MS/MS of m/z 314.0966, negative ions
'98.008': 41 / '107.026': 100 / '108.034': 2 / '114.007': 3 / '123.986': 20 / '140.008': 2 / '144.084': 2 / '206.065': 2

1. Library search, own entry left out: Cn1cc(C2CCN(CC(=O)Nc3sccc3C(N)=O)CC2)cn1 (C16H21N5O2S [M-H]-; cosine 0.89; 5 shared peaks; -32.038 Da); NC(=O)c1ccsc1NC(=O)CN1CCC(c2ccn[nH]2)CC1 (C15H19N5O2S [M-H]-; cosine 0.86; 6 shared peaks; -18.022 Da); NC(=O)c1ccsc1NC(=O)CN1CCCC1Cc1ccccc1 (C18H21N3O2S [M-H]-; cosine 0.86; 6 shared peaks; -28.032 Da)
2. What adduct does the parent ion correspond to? [M-H]-
3. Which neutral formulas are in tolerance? C16H17N3O2S (-0.9 ppm), C11H20F3N3S2 (-3.8 ppm), C10H23Cl2N5S (-4.0 ppm), C14H16F3N3S (+6.9 ppm); 48 CHNOPSFCl formulas within 10 ppm
4. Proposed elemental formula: C16H17N3O2S
5. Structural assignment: c12ccccc1CCN(CC(=O)Nc1sccc1C(N)=O)C2
6. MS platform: Bruker timsTOF Pro 2
7. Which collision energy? 40 eV
8. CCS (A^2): 177.2
